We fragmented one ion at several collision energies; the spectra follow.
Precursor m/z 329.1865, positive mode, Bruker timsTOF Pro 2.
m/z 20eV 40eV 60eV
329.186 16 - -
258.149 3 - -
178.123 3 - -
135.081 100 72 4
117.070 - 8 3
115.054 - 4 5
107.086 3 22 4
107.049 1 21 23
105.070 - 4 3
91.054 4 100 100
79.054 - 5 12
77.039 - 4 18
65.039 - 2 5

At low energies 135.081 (C9H11O+) dominates the spectrum; 91.054 (C7H7+) does so at high energies.
By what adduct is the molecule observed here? [M+H]+. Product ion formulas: 135.081 C9H11O+; 107.086 C8H11+; 107.049 C7H7O+; 91.054 C7H7+; 79.054 C6H7+; 77.039 C6H5+. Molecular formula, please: C19H24N2O3. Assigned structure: CCOc1ccccc1CN(C)CC(=O)Nc1ccc(OC)cc1.
